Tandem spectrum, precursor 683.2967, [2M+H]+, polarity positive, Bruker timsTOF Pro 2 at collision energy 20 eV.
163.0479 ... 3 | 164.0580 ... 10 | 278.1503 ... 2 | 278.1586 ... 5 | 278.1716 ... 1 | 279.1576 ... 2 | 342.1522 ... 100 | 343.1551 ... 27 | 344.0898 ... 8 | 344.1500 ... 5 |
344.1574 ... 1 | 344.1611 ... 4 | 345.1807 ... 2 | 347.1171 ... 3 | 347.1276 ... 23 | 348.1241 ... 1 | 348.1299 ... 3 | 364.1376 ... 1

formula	C20H23NO2S
fragments	342.1522 C20H24NO2S+
smiles	Cc1c(CS(C)=O)cccc1NC(=O)C1CCCc2ccccc21
